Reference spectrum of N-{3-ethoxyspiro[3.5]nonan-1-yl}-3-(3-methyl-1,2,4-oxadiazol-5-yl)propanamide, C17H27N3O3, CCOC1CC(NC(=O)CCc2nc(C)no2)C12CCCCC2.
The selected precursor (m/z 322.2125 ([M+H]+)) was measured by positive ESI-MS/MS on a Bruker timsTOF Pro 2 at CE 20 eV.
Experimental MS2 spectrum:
322.213 100 C17H28N3O3+
121.102 97 C9H13+
139.051 69 C6H7N2O2+
167.144 26 C11H19O+
138.128 21 C9H16N+
93.070 16 C7H9+
276.171 14 C15H22N3O2+
85.065 13 C5H9O+
